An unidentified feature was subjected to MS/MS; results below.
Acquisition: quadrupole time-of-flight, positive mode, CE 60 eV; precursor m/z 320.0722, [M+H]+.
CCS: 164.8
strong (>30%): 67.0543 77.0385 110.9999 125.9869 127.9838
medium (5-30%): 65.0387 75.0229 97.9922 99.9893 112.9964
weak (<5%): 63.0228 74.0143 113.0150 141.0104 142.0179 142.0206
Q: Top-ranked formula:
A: C13H18ClNO4S
Q: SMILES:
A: COCC1CCC1NS(=O)(=O)c1cc(OC)ccc1Cl
